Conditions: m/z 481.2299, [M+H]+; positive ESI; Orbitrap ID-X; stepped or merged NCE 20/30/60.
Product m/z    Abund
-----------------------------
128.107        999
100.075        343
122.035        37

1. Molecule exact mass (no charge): 480.2234
2. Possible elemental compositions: C28H30F2N2O3 (+0.4 ppm), C33H33ClO (+1.3 ppm), C23H28N8O4 (-1.5 ppm), C21H37ClN2O8 (-2.5 ppm), C23H33FN4O4S (+4.1 ppm); 117 CHNOPSFCl formulas within 5 ppm
3. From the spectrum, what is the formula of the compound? C23H28N8O4
4. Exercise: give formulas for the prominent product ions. 128.107 C7H14NO+, 122.035 C5H4N3O+, 100.075 C5H10NO+
5. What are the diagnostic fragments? 100.075 = methylene-morpholinium
6. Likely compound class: Organoheterocyclic compounds > Diazanaphthalenes > Benzodiazines
7. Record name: Copanlisib
8. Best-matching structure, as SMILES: c1nc(N)ncc1C(=O)N=c1nc2c(OC)c(OCCCN3CCOCC3)ccc2c2n1CCN2
